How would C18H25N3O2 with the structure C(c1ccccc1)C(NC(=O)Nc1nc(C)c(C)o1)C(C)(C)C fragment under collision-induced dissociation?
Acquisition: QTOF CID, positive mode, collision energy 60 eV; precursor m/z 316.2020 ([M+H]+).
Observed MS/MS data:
70.0655 [20]
91.0544 [5]
105.0703 [3]
113.0713 [100]
